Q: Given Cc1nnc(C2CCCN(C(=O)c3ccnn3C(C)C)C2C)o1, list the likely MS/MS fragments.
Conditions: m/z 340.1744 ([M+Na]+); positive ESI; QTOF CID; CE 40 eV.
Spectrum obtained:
95.060; I=100 (C5H7N2+)
123.055; I=97 (C6H7N2O+)
140.069; I=92
164.080; I=17 (C6H11N3NaO+)
164.084; I=38 (C8H10N3O+)
171.003; I=76
193.116; I=87
194.117; I=63
CCS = 182.8
